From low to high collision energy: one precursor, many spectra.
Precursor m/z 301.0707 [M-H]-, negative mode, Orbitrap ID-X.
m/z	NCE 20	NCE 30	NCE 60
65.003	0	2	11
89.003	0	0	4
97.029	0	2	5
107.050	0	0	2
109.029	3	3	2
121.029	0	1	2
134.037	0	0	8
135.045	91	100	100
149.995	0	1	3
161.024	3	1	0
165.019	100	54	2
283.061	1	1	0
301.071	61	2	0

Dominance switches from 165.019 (C8H5O4-) to 135.045 (C8H7O2-) across the collision energy range.
Fragments: 165.019 C8H5O4-; 135.045 C8H7O2-
Formula: C16H14O6
Name: Blumeatin
Smiles: C1(=O)CC(c2cc(O)cc(O)c2)Oc2cc(OC)cc(O)c21
Reported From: Vitex agnus-castus, Dodonaea viscosa
